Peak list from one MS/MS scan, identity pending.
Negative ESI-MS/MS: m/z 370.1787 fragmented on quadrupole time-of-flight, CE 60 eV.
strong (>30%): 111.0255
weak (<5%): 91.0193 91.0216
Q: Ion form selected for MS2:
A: [M+HCOO]-
Q: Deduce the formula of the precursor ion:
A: C17H25FN3O5-
Q: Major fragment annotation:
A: 111.0255 C6H4FO-, 91.0193 C6H3O-
Q: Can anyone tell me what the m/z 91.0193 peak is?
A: C6H3O-
Q: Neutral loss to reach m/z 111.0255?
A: C11H21N3O4
Q: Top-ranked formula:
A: C16H24FN3O3
Q: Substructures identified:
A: amide; urea; benzene ring; aryl fluoride
Q: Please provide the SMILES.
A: CC(NC(N)=O)C(=O)NC(COc1ccccc1F)C(C)(C)C
